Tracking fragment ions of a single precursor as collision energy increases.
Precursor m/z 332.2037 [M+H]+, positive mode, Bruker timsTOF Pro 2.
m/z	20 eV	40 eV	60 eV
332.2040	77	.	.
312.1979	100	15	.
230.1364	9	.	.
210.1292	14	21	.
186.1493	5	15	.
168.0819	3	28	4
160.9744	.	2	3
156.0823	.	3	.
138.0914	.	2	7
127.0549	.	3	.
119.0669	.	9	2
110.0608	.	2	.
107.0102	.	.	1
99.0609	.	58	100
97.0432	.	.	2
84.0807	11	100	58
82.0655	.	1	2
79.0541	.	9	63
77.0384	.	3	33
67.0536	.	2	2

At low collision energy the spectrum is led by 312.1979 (C17H27FNO3+); at high energy, 99.0609 (C6H8F+) takes over.
{"formula": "C17H27F2NO3", "smiles": "O=C(C1CCC(F)(F)CC1)N1CCC(OCC2CCOC2)CC1"}
